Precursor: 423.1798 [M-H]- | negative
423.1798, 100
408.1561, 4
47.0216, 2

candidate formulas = C23H27F3O4 (+2.2 ppm), C14H32F3N4O3PS (-3.3 ppm), C25H28O6 (-3.6 ppm), C26H26F2O3 (+4.9 ppm); 70 CHNOPSFCl formulas within 5 ppm
formula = C25H28O6
fragments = 408.1561 C24H24O6-
name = Dihydromunduletone
smiles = COc1c(CC(=O)c2cc3c(cc2O)OC(C)(C)C(O)C3)ccc2c1C=CC(C)(C)O2
instrument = Orbitrap ID-X
collision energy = NCE 20
